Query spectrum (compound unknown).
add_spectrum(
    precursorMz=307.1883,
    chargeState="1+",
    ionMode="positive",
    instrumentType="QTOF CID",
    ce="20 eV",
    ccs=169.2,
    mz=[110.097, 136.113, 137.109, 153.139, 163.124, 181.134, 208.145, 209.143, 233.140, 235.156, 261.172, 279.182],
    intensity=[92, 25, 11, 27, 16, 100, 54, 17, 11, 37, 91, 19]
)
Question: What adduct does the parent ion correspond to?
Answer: [M+H]+
Question: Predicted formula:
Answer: C14H22N6O2
Question: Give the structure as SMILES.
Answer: CCc1noc(CNC2CCCCC2n2cc(CO)nn2)n1
